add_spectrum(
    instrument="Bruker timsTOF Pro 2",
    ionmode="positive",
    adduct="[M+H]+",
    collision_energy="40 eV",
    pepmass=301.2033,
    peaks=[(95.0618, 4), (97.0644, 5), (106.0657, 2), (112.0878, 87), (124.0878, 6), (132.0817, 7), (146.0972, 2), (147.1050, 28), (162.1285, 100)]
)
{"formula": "C17H24N4O", "groups": "amide, aniline nitrogen, benzene ring, pyrazole", "smiles": "c1(NC(=O)CNc2ccc(C(C)(C)C)cc2)cc(C)nn1C"}
